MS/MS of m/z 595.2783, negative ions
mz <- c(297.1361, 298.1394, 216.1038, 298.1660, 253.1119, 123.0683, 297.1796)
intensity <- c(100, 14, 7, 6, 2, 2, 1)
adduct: [2M-H]-
formula: C16H18N4O2
smiles: c12ccccc1CC(O)(C(=O)N1CCn3cnnc3C1)CC2
instrument: Bruker timsTOF Pro 2
collision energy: 20 eV
ccs: 229.7
